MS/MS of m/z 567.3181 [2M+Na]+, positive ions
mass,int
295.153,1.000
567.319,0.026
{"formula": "C15H20N4O", "instrument": "Bruker timsTOF Pro 2", "collision_energy": "stepped 20/40/60 eV", "ccs": "241.1"}
